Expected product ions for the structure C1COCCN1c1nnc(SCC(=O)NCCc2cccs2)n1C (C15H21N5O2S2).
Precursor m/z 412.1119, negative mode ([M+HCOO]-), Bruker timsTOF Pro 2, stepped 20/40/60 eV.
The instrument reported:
strong (>30%): 256.088 [C9H14N5O2S-] 199.066 [C7H11N4OS-] 366.108 [C15H20N5O2S2-]
medium (5-30%): 129.001 366.116
weak (<5%): 144.025 198.006 [C8H8NOS2-]
